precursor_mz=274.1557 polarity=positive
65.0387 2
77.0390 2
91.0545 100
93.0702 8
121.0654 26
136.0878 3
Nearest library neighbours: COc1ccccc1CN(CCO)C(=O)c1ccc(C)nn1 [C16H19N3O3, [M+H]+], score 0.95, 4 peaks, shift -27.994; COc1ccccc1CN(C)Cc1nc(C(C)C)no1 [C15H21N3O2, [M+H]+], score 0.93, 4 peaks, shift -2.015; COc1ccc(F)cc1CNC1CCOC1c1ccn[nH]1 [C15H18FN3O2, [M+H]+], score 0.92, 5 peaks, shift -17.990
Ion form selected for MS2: [M+H]+
Calculate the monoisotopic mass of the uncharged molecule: 273.1477
Candidate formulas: C10H22F3N3S (-0.8 ppm), C15H19N3O2 (+2.6 ppm), C13H24NO3P (-3.5 ppm), C10H20ClN7 (+5.7 ppm), C9H21F2N3O4 (-5.8 ppm); 13 CHNOPSFCl formulas within 10 ppm
What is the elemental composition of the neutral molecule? C15H19N3O2
Fragment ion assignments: 121.0654 C8H9O+; 93.0702 C7H9+; 91.0545 C7H7+
In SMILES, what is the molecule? COc1ccccc1CN(CCO)c1nccc(C)n1
Instrument: Bruker timsTOF Pro 2
Collision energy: 40 eV
Collision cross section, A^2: 160.4
